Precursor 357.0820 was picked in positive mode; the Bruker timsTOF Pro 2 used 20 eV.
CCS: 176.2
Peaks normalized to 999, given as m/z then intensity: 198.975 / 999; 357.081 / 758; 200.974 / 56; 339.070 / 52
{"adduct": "[M+H]+", "formula": "C15H21BrN2O3", "precursor_ion": "C15H22BrN2O3+", "neutral_losses": "H2O (water) to 339.070", "name": "2-{1-[(3-bromo-4-methoxyphenyl)methyl]-3-hydroxypiperidin-3-yl}acetamide", "smiles": "C1CCC(O)(CC(N)=O)CN1Cc1ccc(OC)c(Br)c1"}
